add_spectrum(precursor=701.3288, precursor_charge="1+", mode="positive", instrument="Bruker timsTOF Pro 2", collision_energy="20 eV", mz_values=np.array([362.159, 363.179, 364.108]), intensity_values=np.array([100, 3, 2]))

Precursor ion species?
[2M+Na]+
What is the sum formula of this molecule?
C18H21N5O2
Unsaturation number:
11
